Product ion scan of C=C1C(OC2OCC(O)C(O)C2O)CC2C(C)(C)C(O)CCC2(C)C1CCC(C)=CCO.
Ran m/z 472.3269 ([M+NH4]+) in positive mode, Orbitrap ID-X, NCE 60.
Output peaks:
# Dominant
81.070 93.070 95.085 105.070 107.085 109.101 119.085 121.101 133.101 145.101 147.117 161.132
